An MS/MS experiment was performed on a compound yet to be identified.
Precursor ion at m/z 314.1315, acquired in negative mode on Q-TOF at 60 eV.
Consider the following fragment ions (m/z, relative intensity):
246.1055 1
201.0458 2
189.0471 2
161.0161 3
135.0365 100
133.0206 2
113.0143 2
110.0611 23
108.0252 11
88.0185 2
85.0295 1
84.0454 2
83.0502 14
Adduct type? [M-H]-
Computed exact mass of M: 315.1383
Annotated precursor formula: C17H17FN3O2-
Assign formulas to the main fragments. 135.0365 C7H4FN2-, 110.0611 C6H8NO-, 83.0502 C5H7O-
Best-fit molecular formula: C17H18FN3O2
Which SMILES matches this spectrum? C1CCC(C(=O)Nc2ccc(F)c(C#N)c2)CN1C(=O)C1CC1
